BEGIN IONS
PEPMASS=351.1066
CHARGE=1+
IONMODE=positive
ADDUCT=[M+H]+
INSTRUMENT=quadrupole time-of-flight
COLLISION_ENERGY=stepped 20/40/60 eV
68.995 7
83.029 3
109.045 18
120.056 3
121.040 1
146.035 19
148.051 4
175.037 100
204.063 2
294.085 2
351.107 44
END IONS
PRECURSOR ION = C16H14F3N4O2+
FRAGMENTS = 175.037 C8H6F3O+; 148.051 C7H6N3O+; 146.035 C7H4N3O+; 68.995 CF3+
FORMULA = C16H13F3N4O2
RDBE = 11
SMILES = CN(Cc1ccc(OC(F)(F)F)cc1)C(=O)c1cnn2ncccc12
NAME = N-methyl-N-{[4-(trifluoromethoxy)phenyl]methyl}pyrazolo[1,5-b]pyridazine-3-carboxamide
